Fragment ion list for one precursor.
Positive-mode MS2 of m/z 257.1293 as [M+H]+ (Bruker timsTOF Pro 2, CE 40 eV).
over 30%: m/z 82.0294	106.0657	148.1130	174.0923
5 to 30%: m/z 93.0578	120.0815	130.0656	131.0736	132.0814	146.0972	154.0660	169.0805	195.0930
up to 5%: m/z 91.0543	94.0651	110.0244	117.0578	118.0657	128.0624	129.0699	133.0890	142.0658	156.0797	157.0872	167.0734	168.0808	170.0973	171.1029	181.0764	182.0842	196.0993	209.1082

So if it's [M+H]+, the molecule itself is 257.1293 - 1.0073 = 256.1220 Da.
At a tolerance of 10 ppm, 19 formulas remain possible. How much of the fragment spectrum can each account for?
C6H18FN6O2P +2.9 ppm, 79%
C15H16N2O2 +3.3 ppm, 95%
C8H13FN8O +9.3 ppm, 94%
Result: C15H16N2O2 (+3.3 ppm, RDBE 9). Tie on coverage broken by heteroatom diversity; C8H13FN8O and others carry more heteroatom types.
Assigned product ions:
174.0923 C11H12NO+, loss of C4H5NO
148.1130 C10H14N+, loss of C5H3NO2
132.0814 C9H10N+, loss of C6H7NO2
131.0736 C9H9N+, loss of C6H8NO2
130.0656 C9H8N+, loss of C6H9NO2
106.0657 C7H8N+, loss of C8H9NO2
82.0294 C4H4NO+, loss of C11H13NO
Matched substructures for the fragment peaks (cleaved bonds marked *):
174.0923 *C(=O)N1c2ccccc2CC1(C)C
148.1130 *N1c2ccccc2CC1(C)C
82.0294 *Cc1ccon1
These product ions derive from CC1(C)Cc2ccccc2N1C(=O)Cc1ccon1, molecular formula C15H16N2O2.
